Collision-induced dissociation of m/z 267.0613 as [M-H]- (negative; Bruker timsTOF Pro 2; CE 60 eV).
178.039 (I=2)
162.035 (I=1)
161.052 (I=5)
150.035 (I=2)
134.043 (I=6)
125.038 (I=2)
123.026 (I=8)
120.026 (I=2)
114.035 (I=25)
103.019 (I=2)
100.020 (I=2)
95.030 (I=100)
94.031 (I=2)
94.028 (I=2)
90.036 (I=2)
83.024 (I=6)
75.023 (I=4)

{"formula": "C12H13FN2O2S", "fragments": "134.043 C8H5FN-, 123.026 C7H4FO-, 114.035 C8H4N-, 95.030 C6H4F-, 83.024 C3H3N2O-", "smiles": "O=C(CNC(=O)c1ccc(F)cc1)NC1CSC1", "name": "2-[(4-fluorophenyl)formamido]-N-(thietan-3-yl)acetamide"}
